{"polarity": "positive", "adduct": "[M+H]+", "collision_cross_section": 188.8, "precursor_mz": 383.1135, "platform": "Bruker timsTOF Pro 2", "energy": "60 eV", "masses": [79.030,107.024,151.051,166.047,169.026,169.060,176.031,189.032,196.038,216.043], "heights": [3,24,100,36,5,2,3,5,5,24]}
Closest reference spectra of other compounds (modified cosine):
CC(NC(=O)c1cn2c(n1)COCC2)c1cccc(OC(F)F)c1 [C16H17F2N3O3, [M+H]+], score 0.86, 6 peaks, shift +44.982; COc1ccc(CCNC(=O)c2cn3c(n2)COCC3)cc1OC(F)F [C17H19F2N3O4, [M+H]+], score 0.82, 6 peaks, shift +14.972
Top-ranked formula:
C17H14F4N4O2
Can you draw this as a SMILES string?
O=C(NC(c1c[nH]c2cccc(F)c12)C(F)(F)F)c1cn2c(n1)COCC2
Name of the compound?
N-[2,2,2-trifluoro-1-(4-fluoro-1H-indol-3-yl)ethyl]-5H,6H,8H-imidazo[2,1-c][1,4]oxazine-2-carboxamide
